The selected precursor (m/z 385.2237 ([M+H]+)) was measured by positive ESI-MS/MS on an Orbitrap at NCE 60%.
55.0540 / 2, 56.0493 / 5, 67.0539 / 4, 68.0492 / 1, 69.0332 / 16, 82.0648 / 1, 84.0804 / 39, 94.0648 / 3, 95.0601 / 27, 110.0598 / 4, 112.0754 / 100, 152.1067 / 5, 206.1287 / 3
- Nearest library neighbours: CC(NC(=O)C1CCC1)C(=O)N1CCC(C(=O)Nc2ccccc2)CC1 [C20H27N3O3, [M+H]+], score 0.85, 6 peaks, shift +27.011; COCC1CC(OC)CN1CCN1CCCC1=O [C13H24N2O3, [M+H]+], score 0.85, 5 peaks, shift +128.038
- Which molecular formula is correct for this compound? C21H28N4O3
- Which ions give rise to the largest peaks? 112.0754 C6H10NO+, 95.0601 C5H7N2+, 84.0804 C5H10N+, 69.0332 C4H5O+, 56.0493 C3H6N+
- Are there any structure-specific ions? 84.0804 = tetrahydropyridinium (piperidine type)
- Structure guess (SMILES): O=C(Nc1ccccn1)C1CCN(C(=O)C2CCN(C(=O)C3CC3)CC2)CC1
